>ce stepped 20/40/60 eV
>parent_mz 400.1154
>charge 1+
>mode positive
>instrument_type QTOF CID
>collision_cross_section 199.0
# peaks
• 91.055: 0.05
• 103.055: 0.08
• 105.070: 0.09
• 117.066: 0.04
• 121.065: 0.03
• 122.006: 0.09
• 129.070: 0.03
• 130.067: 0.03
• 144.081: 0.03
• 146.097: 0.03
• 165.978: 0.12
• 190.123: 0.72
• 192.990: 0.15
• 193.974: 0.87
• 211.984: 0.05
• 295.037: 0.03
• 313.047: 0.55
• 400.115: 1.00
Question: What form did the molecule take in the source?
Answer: [M+H]+
Question: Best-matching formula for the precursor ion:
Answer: C20H22N3O2S2+
Question: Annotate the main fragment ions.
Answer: 313.047 C16H13N2OS2+; 193.974 C8H4NOS2+; 190.123 C12H16NO+
Question: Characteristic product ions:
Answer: 91.055 = benzyl/tropylium
Question: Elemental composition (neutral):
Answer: C20H21N3O2S2
Question: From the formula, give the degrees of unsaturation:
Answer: 12
Question: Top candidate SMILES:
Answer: O=C(NC(CN1CCOCC1)c1ccccc1)c1csc(-c2ccsc2)n1
